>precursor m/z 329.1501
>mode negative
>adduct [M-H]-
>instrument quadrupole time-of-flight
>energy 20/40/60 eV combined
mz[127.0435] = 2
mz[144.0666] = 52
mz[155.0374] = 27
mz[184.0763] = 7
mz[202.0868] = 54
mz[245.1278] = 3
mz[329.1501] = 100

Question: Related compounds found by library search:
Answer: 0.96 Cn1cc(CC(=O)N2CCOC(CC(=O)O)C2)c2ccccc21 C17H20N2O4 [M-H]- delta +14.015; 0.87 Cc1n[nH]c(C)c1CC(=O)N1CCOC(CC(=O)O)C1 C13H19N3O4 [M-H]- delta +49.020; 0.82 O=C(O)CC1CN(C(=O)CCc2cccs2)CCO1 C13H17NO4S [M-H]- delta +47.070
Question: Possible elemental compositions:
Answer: C16H24F2N2OS (-1.1 ppm), C18H22N2O4 (-1.8 ppm), C10H27ClN6O2S (-9.4 ppm); 46 CHNOPSFCl formulas within 10 ppm
Question: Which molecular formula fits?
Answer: C18H22N2O4
Question: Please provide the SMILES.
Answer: CCn1cc(CC(=O)N2CCOC(CC(=O)O)C2)c2ccccc21
